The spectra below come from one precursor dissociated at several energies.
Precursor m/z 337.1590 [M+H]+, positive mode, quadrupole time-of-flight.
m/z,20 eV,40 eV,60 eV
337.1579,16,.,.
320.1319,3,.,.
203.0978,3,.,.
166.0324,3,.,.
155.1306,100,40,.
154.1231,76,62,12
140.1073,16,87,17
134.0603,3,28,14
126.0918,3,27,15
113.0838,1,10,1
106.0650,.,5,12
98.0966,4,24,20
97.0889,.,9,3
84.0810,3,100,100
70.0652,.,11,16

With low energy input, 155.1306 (C9H17NO+) is the prominent product ion; with high energy input, 84.0810 (C5H10N+) is.
Assigned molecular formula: C17H24N2O3S
Output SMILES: CC(C(=O)N1CCCCCC1)S(=O)Cc1cccc(C(N)=O)c1
